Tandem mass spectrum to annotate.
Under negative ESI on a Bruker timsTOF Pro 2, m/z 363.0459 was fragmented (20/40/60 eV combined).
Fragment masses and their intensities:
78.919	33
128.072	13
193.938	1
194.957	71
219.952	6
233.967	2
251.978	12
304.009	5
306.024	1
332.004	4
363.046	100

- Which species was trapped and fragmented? [M-H]-
- From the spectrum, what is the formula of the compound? C15H17BrN4O2
- Molecular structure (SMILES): CNC(=O)C1CCCCN1C(=O)c1n[nH]c2ccc(Br)cc12
- Exam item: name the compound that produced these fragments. 1-(5-bromo-1H-indazole-3-carbonyl)-N-methylpiperidine-2-carboxamide
